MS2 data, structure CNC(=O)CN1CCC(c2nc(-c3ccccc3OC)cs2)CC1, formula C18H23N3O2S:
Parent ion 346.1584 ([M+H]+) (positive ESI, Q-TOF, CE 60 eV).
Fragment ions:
MZ=244.080, RelativeIntensity=22
MZ=242.064, RelativeIntensity=7
MZ=228.049, RelativeIntensity=100
MZ=203.041, RelativeIntensity=2
MZ=196.077, RelativeIntensity=2
MZ=192.048, RelativeIntensity=5
MZ=177.025, RelativeIntensity=10
MZ=150.014, RelativeIntensity=10
MZ=96.082, RelativeIntensity=60
MZ=94.066, RelativeIntensity=9
MZ=81.059, RelativeIntensity=5
MZ=80.051, RelativeIntensity=5
CCS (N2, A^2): 176.3
